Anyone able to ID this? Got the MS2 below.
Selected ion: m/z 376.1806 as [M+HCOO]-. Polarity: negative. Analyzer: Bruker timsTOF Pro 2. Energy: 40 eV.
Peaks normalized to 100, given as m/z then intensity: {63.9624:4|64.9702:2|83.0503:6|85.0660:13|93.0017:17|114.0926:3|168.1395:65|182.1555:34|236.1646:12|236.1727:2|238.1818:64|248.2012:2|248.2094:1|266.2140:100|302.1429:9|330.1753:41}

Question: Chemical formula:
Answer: C16H29NO4S
Question: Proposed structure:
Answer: O=C(CCCC1CCCCC1)NCC1(O)CCS(=O)(=O)CC1
